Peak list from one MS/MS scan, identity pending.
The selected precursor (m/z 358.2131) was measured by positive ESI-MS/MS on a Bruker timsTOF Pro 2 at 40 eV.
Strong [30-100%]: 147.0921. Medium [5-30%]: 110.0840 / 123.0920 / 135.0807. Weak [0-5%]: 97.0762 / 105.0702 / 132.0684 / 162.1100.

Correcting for [M+H]+, the parent compound comes out at 358.2131 - 1.0073 = 357.2058 Da.
Mass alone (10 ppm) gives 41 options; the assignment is C20H27N3O3, error +1.6 ppm, RDBE 9.
How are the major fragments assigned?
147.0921 C9H11N2+, loss of C11H17NO3
135.0807 C9H11O+, loss of C11H17N3O2
123.0920 C7H11N2+, loss of C13H17NO3
110.0840 C6H10N2+, loss of C14H18NO3
105.0702 C8H9+, loss of C12H19N3O3
Likely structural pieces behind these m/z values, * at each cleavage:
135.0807 *COc1cc(C)ccc1C
123.0920 *CC(*)c1nc(C)c(C)[nH]1
110.0840 *C(*)c1nc(C)c(C)[nH]1
105.0702 *c1cc(C)ccc1C
The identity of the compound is COC1CC(c2nc(C)c(C)[nH]2)N(C(=O)COc2cc(C)ccc2C)C1, formula C20H27N3O3.
